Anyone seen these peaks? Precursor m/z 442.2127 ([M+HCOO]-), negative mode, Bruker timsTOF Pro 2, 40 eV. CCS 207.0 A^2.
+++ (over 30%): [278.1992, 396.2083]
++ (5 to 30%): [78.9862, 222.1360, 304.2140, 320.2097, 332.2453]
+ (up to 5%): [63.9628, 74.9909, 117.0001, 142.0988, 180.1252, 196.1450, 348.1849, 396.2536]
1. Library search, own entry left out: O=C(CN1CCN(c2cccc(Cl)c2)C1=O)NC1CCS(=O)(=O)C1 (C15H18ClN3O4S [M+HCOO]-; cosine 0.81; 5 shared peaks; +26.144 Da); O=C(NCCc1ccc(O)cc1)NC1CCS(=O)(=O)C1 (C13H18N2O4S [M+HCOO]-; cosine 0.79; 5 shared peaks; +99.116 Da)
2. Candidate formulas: C17H33ClFN3O4 (+0.3 ppm), C18H31N5O3S (-0.7 ppm), C18H29ClFN7 (-3.0 ppm); 58 CHNOPSFCl formulas within 10 ppm
3. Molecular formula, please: C18H31N5O3S
4. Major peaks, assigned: 396.2083 C18H30N5O3S-; 332.2453 C18H30N5O-; 304.2140 C16H26N5O-; 278.1992 C14H24N5O-; 222.1360 C10H16N5O-; 142.0988 C6H12N3O-; 78.9862 CH3O2S-; 63.9628 O2S-
5. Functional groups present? amide; sulfone; tertiary amine; piperazine; pyrazole
6. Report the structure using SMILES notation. CC(C)(C)n1cc(CN2CCN(CC(=O)NC3CCS(=O)(=O)C3)CC2)cn1
7. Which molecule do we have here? 2-{4-[(1-tert-butyl-1H-pyrazol-4-yl)methyl]piperazin-1-yl}-N-(1,1-dioxo-1lambda6-thiolan-3-yl)acetamide
